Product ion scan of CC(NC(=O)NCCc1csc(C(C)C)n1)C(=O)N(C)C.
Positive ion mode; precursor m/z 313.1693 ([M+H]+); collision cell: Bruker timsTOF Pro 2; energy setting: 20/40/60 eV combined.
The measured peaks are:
HIGH [above 30% of base peak] | 197.0750 [C9H13N2OS+] 154.0691 [C8H12NS+] 117.1027 [C5H13N2O+]
MID [5-30%] | 268.1118 [C12H18N3O2S+] 240.1163 [C11H18N3OS+] 199.0721 139.0454 [C7H9NS+] 138.0378 [C7H8NS+] 85.0106
LOW [below 5%] | 171.0955 [C8H15N2S+] 156.0655 143.0811 [C6H11N2O2+] 142.0686 [C7H12NS+] 141.0607 [C7H11NS+] 112.0223 [C5H6NS+] 72.0808 [C4H10N+]
